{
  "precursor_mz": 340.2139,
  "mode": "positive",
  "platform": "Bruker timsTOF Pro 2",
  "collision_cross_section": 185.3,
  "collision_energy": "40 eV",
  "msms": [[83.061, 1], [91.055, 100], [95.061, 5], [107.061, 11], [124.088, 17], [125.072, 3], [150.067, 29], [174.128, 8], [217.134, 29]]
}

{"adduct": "[M+H]+", "formula": "C19H25N5O", "groups": "tertiary amine; urea; benzene ring; piperidine; pyrimidine", "smiles": "Cc1nccc(CNC(=O)NC2CCN(Cc3ccccc3)CC2)n1", "name": "1-(1-benzylpiperidin-4-yl)-3-[(2-methylpyrimidin-4-yl)methyl]urea"}
